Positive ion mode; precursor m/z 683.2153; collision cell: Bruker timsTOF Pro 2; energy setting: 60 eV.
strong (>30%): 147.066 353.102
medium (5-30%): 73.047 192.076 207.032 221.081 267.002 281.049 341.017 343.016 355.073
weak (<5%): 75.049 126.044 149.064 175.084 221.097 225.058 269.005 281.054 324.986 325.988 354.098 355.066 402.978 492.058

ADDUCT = [2M+Na]+
FORMULA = C16H15FN4O3
PRECURSOR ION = C32H30F2N8NaO6+
SMILES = Cc1nnc(C2CN(C(=O)c3cc4c(F)cccc4[nH]3)CCO2)o1
